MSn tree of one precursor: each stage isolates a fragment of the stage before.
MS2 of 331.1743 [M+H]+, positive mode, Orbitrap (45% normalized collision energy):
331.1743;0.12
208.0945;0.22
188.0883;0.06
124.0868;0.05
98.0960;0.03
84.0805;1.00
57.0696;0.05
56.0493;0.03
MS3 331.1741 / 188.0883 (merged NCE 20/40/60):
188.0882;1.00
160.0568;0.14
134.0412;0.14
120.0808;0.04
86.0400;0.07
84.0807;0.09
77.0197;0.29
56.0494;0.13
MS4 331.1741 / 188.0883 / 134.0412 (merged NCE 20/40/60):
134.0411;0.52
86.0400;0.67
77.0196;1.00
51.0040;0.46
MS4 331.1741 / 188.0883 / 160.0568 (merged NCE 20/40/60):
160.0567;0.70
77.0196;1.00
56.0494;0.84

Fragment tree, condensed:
C15H22F3N4O+, minus C6H10FN3 gives C9H12F2NO+, minus C4H6 gives C5H6F2NO+
C15H22F3N4O+, minus C6H10FN3 gives C9H12F2NO+, minus C2H4 gives C7H8F2NO+
Question: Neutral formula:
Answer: C15H21F3N4O
Question: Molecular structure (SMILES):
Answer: Cc1cnc(N(C)C2CCCN(C(=O)CCC(F)(F)F)C2)nc1
Question: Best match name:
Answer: 4,4,4-trifluoro-1-{3-[methyl(5-methylpyrimidin-2-yl)amino]piperidin-1-yl}butan-1-one
